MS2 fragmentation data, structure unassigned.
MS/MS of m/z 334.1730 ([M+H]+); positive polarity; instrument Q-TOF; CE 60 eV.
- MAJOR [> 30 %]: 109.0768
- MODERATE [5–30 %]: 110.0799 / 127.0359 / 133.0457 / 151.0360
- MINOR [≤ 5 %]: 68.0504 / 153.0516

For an [M+H]+ ion, the uncharged species has mass 334.1730 - 1.0073 = 333.1657 Da.
The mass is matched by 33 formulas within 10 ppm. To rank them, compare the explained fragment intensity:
C18H21F2N3O +1.4 ppm, 100%
C11H18F3N9 +6.0 ppm, 100%
C13H19N9O2 -1.3 ppm, 96%
C11H24N7O3P -6.3 ppm, 92%
C12H24ClN7O2 -6.8 ppm, 89%
Spectrum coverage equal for C18H21F2N3O and C11H18F3N9. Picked C18H21F2N3O, +1.4 ppm, RDBE 9.
Which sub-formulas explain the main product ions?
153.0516 C9H7F2+, loss of C9H15N3O
151.0360 C9H5F2+, loss of C9H17N3O
127.0359 C7H5F2+, loss of C11H17N3O
68.0504 C4H6N+, loss of C14H16F2N2O
Verdict: Cc1n[nH]c(C)c1CC(C)C(=O)NC1CC1c1ccc(F)cc1F (formula C18H21F2N3O).
